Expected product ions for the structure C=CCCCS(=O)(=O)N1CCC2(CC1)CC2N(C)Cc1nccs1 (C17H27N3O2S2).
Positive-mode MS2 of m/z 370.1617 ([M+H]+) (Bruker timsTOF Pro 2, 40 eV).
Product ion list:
98.0060/41% <C4H4NS+>|108.0812/51% <C7H10N+>|109.0889/49% <C7H11N+>|110.0966/75% <C7H12N+>|124.1127/56% <C8H14N+>|136.1128/67% <C9H14N+>|240.1056/20% <C12H18NO2S+>|285.1637/100% <C14H25N2O2S+>
